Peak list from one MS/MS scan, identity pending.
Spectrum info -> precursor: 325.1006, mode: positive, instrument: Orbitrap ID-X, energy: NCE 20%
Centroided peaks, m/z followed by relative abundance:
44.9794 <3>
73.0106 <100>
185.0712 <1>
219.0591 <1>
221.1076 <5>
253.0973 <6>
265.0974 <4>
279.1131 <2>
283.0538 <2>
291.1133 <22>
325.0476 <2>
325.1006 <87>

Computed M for [M+H]+: 325.1006 - 1.0073 = 324.0933
38 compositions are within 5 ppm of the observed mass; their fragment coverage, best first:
C9H18FN6O2PS -0.1 ppm, 100%
C18H16N2O2S +0.2 ppm, 100%
C8H14F2N8O2S +1.5 ppm, 100%
Equal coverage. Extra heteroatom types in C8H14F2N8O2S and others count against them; C18H16N2O2S stands (+0.2 ppm, RDBE 12).
So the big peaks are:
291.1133 C18H15N2O2+, loss of hydrogen sulfide (H2S)
265.0974 C16H13N2O2+, loss of C2H4S
253.0973 C15H13N2O2+, loss of C3H4S
221.1076 C15H13N2+, loss of C3H4O2S
73.0106 C3H5S+, loss of C15H12N2O2
Structural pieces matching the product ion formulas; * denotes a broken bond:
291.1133 *CC(*)Cn1c(=O)n(CC(=O)c2ccccc2)c2ccccc21
265.0974 *Cn1c(=O)n(CC(=O)c2ccccc2)c2ccccc21
253.0973 *n1c(=O)n(CC(=O)c2ccccc2)c2ccccc21
73.0106 *CC1CS1
Verdict: O=C(Cn1c(=O)n(CC2CS2)c2ccccc21)c1ccccc1 (formula C18H16N2O2S).
